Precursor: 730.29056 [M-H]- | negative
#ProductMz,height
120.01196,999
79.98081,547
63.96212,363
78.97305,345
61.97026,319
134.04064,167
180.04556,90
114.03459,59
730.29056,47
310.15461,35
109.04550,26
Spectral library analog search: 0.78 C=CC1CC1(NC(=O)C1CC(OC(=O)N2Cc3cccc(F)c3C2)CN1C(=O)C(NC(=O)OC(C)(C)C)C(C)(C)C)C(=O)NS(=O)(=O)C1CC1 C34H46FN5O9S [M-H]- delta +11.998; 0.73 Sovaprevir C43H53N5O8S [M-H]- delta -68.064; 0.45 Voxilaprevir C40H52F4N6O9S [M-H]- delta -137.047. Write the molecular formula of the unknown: C35H46FN5O9S. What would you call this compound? Danoprevir. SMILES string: O=C(OC1CC2C(=O)NC3(C(=O)NS(=O)(=O)C4CC4)CC3C=CCCCCCC(NC(=O)OC(C)(C)C)C(=O)N2C1)N1Cc2cccc(F)c2C1. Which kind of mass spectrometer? Orbitrap ID-X, MSn scans merged into one pseudo-MS2. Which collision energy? merged NCE 20/30/40/60.
